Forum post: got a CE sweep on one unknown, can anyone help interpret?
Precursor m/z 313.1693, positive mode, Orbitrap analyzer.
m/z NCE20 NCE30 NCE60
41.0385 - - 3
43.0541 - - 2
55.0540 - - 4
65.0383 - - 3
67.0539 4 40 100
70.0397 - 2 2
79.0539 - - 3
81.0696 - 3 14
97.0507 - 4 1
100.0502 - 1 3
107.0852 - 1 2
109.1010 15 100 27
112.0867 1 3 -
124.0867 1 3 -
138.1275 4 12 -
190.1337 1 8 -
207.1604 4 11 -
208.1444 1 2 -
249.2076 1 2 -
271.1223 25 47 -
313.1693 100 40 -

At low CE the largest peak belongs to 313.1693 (C14H25N4O2S+); by high CE, 67.0539 (C5H7+) is largest.
PRECURSOR_TYPE: [M+H]+. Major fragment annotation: 271.1223 C11H19N4O2S+; 109.1010 C8H13+; 81.0696 C6H9+; 67.0539 C5H7+. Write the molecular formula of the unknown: C14H24N4O2S. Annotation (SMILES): CC(C)n1ncnc1CNS(=O)(=O)CC12CCC(CC1)C2.
